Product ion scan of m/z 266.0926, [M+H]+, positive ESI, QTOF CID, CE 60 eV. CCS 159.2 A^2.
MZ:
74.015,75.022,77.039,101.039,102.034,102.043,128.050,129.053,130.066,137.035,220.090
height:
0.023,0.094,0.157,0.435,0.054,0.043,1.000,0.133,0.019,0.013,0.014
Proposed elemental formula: C15H11N3O2. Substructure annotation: amide, benzene ring, pyridine. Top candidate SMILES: O=C(Nc1cnccc1O)c1nccc2ccccc12.
